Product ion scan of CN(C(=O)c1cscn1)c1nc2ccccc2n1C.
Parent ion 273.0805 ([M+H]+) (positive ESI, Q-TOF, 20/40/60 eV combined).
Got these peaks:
83.9913=10.3 "C3H2NS+";
98.0070=11.3;
111.9863=31.1 "C4H2NOS+";
125.0177=100.0 "C5H5N2S+";
146.0726=2.4 "C8H8N3+";
147.0801=2.2;
162.1039=5.9 "C9H12N3+";
273.0811=49.1 "C13H13N4OS+"
CCS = 155.8
